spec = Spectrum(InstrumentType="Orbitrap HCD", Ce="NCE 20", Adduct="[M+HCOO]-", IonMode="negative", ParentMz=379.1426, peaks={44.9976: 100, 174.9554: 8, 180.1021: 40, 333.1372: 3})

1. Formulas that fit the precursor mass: C15H27Cl2F3 (+0.6 ppm), C18H23ClN2O2 (-1.2 ppm), C9H25ClFN6O2P (-1.6 ppm), C16H27FO2S2 (+2.2 ppm), C10H20FN8O2P (+3.9 ppm); 27 CHNOPSFCl formulas within 5 ppm
2. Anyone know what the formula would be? C18H23ClN2O2
3. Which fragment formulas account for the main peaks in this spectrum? 333.1372 C18H22ClN2O2-
4. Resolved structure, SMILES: Cc1ccc(N2CC(C(=O)NC3CCCCC3)CC2=O)cc1Cl
